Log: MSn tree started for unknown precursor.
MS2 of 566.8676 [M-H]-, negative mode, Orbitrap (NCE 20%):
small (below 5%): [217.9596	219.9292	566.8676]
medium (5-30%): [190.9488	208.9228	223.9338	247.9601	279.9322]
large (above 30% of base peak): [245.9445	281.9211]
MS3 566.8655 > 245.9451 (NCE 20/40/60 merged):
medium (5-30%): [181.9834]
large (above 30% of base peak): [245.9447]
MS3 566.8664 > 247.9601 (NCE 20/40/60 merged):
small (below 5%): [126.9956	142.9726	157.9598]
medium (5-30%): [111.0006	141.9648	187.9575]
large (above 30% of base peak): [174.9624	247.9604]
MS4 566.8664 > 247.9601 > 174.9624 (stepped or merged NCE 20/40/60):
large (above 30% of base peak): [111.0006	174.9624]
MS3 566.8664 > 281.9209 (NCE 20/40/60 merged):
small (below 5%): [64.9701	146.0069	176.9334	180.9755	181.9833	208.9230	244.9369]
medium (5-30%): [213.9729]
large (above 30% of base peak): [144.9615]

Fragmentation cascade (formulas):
C16H15Cl4N2O4S4- -(C8H10Cl3NO2S2)-> C8H5ClNO2S2-
C16H15Cl4N2O4S4- -(C8H8Cl3NO2S2)-> C8H7ClNO2S2- -(C2H3NS)-> C6H4ClO2S-
C16H15Cl4N2O4S4- -(C8H9Cl2NO2S2)-> C8H6Cl2NO2S2-
FORMULA	C16H16Cl4N2O4S4
CLASS	Benzene and substituted derivatives / Benzenesulfonamides
NAME	KC7f2
SMILES	O=S(=O)(NCCSSCCNS(=O)(=O)c1cc(Cl)ccc1Cl)c1cc(Cl)ccc1Cl
